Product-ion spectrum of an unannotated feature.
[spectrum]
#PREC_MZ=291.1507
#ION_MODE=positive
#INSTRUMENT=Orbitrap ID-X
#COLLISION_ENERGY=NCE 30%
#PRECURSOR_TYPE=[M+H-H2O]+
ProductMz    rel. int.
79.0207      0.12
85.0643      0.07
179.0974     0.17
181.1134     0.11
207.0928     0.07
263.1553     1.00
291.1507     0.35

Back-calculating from [M+H-H2O]+, 291.1507 + 17.0033 yields a neutral mass of 308.1540 Da.
5 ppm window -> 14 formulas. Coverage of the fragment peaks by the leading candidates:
C17H25O3P -0.5 ppm, 82%
C18H25ClO2 -1.0 ppm, 74%
C16H21FN2O3 +1.2 ppm, 92%
C13H22F2N2O4 -2.5 ppm, 77%
C10H22FN6O2P +4.5 ppm, 92%
Rather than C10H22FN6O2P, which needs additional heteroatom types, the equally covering C16H21FN2O3 is selected (+1.2 ppm, RDBE 7).
Fragment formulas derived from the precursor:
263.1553 C15H20FN2O+, loss of carbon monoxide (CO)
207.0928 C11H12FN2O+, loss of C5H8O
181.1134 C10H14FN2+, loss of C6H6O2
179.0974 C10H12FN2+, loss of C6H8O2
85.0643 C5H9O+, loss of C11H11FN2O
It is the C16H21FN2O3 compound drawn as CC(CC(=O)O)CC(=O)N1CCN(c2ccc(F)cc2)CC1.
